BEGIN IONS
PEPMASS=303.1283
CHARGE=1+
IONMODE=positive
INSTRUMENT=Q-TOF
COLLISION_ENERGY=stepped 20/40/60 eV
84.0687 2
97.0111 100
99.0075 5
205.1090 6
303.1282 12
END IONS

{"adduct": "[M+H]+", "formula": "C15H18N4OS", "smiles": "Cc1cnc(C(=O)N2CCN(Cc3ccsc3)CC2)cn1"}
